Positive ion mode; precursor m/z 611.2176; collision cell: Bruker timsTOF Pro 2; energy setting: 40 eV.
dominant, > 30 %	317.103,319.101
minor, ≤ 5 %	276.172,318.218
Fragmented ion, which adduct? [2M+Na]+. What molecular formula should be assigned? C15H19ClN2O2. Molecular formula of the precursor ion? C30H38Cl2N4NaO4+.
